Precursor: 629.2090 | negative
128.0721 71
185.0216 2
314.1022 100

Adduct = [2M-H]-
Formula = C15H16F3NO3
Fragments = 128.0721 C6H10NO2-
Groups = carboxylic acid, amide, benzene ring, trifluoromethyl
Smiles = O=C(Cc1cccc(C(F)(F)F)c1)NC1(C(=O)O)CCCC1
Name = 1-{2-[3-(trifluoromethyl)phenyl]acetamido}cyclopentane-1-carboxylic acid
Instrument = Bruker timsTOF Pro 2
Collision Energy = stepped 20/40/60 eV
Ccs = 242.9
